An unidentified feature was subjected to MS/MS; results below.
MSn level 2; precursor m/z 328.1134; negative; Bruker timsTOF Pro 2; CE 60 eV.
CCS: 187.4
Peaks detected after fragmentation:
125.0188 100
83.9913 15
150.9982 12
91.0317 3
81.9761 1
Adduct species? [M-H]-
From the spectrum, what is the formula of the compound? C17H19N3O2S
Does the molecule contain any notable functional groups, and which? urea, benzene ring, thiazole
SMILES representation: O=C(Nc1nc2c(s1)COCC2)NC(c1ccccc1)C1CC1
Q: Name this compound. 1-[cyclopropyl(phenyl)methyl]-3-{4H,6H,7H-pyrano[4,3-d][1,3]thiazol-2-yl}urea
